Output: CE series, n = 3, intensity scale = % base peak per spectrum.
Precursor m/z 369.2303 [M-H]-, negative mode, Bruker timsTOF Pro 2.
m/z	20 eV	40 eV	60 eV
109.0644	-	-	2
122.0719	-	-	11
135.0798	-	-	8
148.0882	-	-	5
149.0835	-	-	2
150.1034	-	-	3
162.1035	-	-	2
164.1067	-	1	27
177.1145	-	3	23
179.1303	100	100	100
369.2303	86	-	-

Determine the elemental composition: C21H30N4O2. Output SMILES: CC(C)COc1ccc(CC(=O)N2CCC(c3n[nH]c(CC)n3)CC2)cc1.
